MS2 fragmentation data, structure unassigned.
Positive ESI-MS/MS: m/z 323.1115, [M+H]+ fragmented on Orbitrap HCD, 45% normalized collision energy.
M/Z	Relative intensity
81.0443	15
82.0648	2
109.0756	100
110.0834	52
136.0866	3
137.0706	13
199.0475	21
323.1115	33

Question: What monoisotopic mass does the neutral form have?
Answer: 322.1041
Question: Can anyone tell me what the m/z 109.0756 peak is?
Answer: C6H9N2+
Question: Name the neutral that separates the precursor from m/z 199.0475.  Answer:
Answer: C6H8N2O
Question: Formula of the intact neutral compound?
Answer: C15H13F3N4O
Question: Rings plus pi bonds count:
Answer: 10
Question: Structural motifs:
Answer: benzene ring; imidazole; trifluoromethyl
Question: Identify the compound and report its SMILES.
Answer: n1(Cc2nc(-c3cccc(C(F)(F)F)c3)no2)ccnc1CC
Question: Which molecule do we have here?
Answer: 5-[(2-ethyl-1H-imidazol-1-yl)methyl]-3-[3-(trifluoromethyl)phenyl]-1,2,4-oxadiazole
